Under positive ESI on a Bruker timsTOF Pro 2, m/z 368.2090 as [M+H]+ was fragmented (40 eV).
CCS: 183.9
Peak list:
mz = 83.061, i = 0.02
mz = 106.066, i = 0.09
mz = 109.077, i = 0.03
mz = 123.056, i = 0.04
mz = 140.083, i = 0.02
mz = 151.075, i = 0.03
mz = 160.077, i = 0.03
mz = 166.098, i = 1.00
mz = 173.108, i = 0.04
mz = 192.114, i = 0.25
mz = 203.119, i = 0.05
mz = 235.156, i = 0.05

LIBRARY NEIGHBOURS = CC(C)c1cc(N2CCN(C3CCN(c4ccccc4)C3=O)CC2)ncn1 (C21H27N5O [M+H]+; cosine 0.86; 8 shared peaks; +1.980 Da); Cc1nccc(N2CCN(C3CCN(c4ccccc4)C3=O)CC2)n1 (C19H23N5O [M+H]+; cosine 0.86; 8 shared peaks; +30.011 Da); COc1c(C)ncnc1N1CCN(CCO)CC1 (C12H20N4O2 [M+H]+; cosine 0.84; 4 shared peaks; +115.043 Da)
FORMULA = C20H25N5O2
RDBE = 11
SMILES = COc1cc(C)nc(N2CCN(C3CCN(c4ccccc4)C3=O)CC2)n1
